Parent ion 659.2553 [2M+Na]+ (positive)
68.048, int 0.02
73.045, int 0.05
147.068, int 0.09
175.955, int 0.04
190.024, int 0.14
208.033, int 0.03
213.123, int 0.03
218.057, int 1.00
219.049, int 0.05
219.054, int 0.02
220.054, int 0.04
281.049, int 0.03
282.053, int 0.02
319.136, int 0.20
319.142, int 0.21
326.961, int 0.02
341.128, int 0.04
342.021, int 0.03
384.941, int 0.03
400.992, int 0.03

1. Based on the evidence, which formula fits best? C15H18N4O4
2. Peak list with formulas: 190.024 C8H4N3O3+
3. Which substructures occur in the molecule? amide; pyridine; pyrimidine
4. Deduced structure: CCn1c(=O)[nH]c(=O)c2cc(C(=O)NCC3CCOC3)cnc21
5. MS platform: Bruker timsTOF Pro 2
6. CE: 60 eV
7. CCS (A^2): 235.5
